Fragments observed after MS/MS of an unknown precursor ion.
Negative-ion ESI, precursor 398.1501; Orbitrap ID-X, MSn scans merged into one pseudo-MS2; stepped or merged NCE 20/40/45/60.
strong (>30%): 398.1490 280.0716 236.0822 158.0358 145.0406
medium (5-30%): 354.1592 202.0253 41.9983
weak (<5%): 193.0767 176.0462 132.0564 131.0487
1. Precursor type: [M-H]-
2. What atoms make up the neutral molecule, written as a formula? C24H21N3O3
3. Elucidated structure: O=C(O)c1ccc2c(c1)nc(NC(=O)c1ccccc1)n2CCCc1ccccc1
